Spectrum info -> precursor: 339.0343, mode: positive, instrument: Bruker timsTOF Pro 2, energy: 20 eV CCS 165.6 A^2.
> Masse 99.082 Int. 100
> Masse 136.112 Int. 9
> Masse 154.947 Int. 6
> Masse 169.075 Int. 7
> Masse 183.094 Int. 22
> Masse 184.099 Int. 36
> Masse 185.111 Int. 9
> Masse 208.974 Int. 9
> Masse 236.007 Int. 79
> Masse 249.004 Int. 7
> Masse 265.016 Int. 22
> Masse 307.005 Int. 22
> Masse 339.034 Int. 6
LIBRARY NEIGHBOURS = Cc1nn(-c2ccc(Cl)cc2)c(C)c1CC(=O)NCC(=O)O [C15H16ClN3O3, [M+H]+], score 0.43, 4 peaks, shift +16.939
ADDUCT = [M+H]+
NEUTRAL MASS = 338.0266
FORMULA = C14H15BrN2O3
SMILES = COCC(C)=CCn1c(-c2cccc(Br)c2)noc1=O
